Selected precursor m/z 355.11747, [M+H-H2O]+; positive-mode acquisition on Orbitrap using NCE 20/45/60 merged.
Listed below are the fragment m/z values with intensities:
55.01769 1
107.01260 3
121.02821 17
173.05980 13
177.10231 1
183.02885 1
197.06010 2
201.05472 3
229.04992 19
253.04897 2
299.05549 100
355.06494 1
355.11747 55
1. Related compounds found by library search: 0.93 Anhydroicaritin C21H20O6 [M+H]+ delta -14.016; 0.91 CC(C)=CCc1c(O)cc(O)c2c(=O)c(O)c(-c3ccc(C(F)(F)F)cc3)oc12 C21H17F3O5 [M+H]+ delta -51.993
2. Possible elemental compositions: C20H20O7 (-0.4 ppm), C16H25ClN4S2 (-0.4 ppm), C14H26Cl2N2O5 (-3.0 ppm), C13H26ClFN4OS2 (-3.5 ppm), C18H26Cl2N2S (+3.7 ppm); 59 CHNOPSFCl formulas within 5 ppm
3. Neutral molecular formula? C20H20O7
4. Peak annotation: 299.05549 C16H11O6+; 229.04992 C13H9O4+
5. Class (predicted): Flavonoids / Flavones
6. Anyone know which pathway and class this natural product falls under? Shikimates and Phenylpropanoids > Flavonoids > Flavonols
7. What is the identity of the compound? Noricaritin
8. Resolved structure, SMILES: CC(C)(O)CCc1c(O)cc(O)c2c(=O)c(O)c(-c3ccc(O)cc3)oc12
9. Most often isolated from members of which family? Fabaceae
